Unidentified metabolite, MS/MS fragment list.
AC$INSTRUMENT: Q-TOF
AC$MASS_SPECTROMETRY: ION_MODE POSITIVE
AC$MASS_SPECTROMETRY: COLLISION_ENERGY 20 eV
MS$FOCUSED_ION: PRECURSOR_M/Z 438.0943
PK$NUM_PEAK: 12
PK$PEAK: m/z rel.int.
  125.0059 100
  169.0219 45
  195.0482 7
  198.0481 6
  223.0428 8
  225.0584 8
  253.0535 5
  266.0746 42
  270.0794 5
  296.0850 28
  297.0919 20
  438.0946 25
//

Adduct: [M+H]+
Precursor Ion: C21H22ClFNO4S+
Formula: C21H21ClFNO4S
Groups: amide; sulfone; benzene ring; aryl fluoride; aryl chloride
Smiles: O=C(NC1CC1c1ccc(Cl)c(F)c1)C1(S(=O)(=O)c2ccccc2)CCOCC1
